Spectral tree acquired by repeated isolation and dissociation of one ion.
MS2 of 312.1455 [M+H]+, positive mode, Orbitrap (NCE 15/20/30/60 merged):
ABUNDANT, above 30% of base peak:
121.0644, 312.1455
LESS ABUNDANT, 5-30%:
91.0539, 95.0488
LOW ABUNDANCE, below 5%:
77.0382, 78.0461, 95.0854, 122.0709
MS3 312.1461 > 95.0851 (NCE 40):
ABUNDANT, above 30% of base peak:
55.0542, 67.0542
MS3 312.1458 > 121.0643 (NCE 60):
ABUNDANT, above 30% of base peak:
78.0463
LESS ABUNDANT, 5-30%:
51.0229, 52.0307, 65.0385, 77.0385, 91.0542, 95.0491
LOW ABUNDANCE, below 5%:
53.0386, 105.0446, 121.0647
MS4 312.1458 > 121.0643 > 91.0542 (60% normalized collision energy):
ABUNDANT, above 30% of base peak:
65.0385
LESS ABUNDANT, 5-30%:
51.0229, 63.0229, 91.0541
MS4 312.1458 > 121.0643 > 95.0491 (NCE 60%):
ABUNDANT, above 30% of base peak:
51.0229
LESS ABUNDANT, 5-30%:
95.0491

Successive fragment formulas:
C16H18N5O2+ -(C9H7N5O2)-> C7H11+
C16H18N5O2+ -(C8H9N5O)-> C8H9O+ -(CH2O)-> C7H7+
C16H18N5O2+ -(C8H9N5O)-> C8H9O+ -(C2H2)-> C6H7O+
{"formula": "C16H17N5O2", "smiles": "COc1ccc(Cc2noc(C3CCc4ncnn4C3)n2)cc1"}
